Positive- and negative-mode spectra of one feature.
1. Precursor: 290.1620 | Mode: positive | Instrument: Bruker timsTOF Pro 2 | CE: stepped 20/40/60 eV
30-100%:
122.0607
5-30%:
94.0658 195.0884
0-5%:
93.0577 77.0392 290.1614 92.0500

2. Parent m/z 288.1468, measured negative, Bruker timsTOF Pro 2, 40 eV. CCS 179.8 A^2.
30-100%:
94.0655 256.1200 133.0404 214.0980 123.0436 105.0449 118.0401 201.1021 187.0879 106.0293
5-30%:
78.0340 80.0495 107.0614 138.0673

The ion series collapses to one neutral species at 289.1547 from 290.1620 as [M+H]+, 289.1541 from 288.1468 as [M-H]-.
State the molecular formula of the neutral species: C14H19N5O2. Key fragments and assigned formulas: from the [M+H]+ precursor, 195.0884 C8H11N4O2+, 122.0607 C7H8NO+, 94.0658 C6H8N+. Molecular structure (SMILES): COC1CN(C(=O)c2c(C)ccn2C)CC1c1c[nH]nn1. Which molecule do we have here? 4-[(3S,4S)-1-(1,3-dimethyl-1H-pyrrole-2-carbonyl)-4-methoxypyrrolidin-3-yl]-1H-1,2,3-triazole.
